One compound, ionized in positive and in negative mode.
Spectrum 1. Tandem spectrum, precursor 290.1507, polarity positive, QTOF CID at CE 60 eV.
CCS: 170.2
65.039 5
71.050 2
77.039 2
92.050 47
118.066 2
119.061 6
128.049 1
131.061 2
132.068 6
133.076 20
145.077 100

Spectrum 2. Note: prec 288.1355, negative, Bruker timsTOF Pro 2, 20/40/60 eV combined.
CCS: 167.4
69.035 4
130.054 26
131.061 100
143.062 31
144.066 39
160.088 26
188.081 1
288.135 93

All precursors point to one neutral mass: 289.1434 from 290.1507 as [M+H]+, 289.1428 from 288.1355 as [M-H]-.
1. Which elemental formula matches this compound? C15H19N3O3
2. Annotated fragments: from the [M+H]+ precursor, 145.077 C9H9N2+, 133.076 C8H9N2+, 132.068 C8H8N2+, 119.061 C7H7N2+, 92.050 C6H6N+
3. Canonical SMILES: O=C(NCCc1nc2ccccc2[nH]1)C1(O)CCOCC1
